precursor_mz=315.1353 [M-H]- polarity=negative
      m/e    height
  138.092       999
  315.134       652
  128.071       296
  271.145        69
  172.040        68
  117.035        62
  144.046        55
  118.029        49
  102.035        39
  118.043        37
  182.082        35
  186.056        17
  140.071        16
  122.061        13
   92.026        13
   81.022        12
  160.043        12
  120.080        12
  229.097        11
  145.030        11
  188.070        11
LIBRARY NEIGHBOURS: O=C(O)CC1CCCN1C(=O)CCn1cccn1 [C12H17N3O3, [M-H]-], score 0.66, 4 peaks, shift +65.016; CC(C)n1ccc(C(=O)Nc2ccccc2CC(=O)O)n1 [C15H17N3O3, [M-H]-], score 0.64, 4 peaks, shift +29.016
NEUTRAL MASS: 316.1423
FORMULA: C17H20N2O4
PRECURSOR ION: C17H19N2O4-
FRAGMENTS: 271.145 C16H19N2O2-, 172.040 C10H6NO2-, 144.046 C9H6NO-, 128.071 C6H10NO2-, 118.029 C7H4NO-
GROUPS: carboxylic acid, methoxy, tertiary amine, benzene ring, pyrrolidine
SMILES: COc1ccc(-c2cc(CN3CCCC3(C)C(=O)O)on2)cc1
INSTRUMENT: Bruker timsTOF Pro 2
COLLISION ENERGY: stepped 20/40/60 eV
CCS: 195.4
